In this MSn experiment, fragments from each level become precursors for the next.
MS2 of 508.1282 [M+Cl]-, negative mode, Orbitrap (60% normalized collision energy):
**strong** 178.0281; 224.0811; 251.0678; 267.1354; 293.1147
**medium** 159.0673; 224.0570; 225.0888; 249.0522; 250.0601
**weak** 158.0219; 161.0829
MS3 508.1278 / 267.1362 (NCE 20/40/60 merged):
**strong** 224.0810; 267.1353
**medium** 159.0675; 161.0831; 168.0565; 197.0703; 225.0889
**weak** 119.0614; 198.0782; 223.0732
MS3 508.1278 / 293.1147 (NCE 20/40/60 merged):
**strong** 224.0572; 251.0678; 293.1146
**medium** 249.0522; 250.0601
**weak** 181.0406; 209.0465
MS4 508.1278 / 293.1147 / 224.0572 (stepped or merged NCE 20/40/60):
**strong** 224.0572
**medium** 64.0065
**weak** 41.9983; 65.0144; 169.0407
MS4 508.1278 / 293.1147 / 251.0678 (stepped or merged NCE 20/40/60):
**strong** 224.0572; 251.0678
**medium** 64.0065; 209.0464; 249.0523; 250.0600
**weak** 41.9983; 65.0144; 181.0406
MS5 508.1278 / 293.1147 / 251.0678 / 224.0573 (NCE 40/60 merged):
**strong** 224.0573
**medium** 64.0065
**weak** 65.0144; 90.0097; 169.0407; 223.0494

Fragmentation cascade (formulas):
C22H19ClF4N7O-, minus C8H4ClF4NO gives C14H15N6-
1. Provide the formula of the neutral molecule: C22H19F4N7O
2. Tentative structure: CC(C)n1nc(-c2ccc(NC(=O)Nc3cc(C(F)(F)F)ccc3F)cc2)c2c(N)ncnc21
3. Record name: AD80
